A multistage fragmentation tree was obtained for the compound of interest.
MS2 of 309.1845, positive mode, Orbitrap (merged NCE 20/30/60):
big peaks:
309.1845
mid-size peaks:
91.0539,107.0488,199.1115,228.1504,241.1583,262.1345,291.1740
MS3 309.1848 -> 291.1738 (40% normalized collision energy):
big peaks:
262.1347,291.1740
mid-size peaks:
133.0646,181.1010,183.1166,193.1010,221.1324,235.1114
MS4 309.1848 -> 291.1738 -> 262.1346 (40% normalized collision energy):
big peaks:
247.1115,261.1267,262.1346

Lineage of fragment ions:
C21H25O2+ -(H2O)-> C21H23O+ -(C2H5)-> C19H18O+
ADDUCT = [M+H]+
FORMULA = C21H24O2
CLASS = Lipids and lipid-like molecules > Steroids and steroid derivatives > Estrane steroids
SMILES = C#CC1(O)CCC2C3CCC4=CC(=O)CCC4=C3C=CC21CC
NAME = Gestrinone
